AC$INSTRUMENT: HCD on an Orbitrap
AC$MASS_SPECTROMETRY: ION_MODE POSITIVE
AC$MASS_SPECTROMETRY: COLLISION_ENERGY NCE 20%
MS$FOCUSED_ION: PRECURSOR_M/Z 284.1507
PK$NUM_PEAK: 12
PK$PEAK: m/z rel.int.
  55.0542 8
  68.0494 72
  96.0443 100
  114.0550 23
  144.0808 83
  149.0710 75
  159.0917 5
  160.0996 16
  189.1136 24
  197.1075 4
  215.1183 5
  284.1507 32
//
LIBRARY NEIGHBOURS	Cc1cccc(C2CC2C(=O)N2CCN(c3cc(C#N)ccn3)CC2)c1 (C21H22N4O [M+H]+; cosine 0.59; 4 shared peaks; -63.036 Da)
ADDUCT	[M+H]+
FORMULA	C15H17N5O
SMILES	Cc1nc(Cn2cc(CN(C)c3ccccc3)nn2)co1
